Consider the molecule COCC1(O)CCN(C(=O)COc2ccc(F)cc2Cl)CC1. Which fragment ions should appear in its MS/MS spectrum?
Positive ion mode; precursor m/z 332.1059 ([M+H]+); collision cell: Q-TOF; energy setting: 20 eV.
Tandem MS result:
Intense: 282.070 [C14H14ClFNO2+] 314.096 [C15H18ClFNO3+]. Moderate: 96.081 [C6H10N+] 128.108 [C7H14NO+] 137.084 138.092 [C8H12NO+] 140.108 [C8H14NO+] 169.110 [C9H15NO2+] 254.075 [C13H14ClFNO+] 332.107 [C15H20ClFNO4+].
